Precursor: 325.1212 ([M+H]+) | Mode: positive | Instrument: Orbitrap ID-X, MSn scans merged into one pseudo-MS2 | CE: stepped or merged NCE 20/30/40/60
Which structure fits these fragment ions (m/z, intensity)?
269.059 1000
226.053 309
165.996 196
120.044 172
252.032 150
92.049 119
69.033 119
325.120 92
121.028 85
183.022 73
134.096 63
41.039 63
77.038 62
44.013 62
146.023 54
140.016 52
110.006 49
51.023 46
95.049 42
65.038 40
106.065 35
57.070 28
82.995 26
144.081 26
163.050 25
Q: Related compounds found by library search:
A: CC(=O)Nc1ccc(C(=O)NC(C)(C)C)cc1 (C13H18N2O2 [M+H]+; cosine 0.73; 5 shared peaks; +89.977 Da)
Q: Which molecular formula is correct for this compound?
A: C15H20N2O4S
Q: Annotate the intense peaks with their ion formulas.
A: 269.059 C11H13N2O4S+; 252.032 C11H10NO4S+; 226.053 C10H12NO3S+; 165.996 C7H4NO2S+; 120.044 C7H6NO+
Q: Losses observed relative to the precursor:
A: C4H8 (butene) to 269.059
Q: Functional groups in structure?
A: amide; lactam; sulfonamide; benzene ring
Q: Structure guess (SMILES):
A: CC1CS(=O)(=O)N(c2ccc(C(=O)NC(C)(C)C)cc2)C1=O
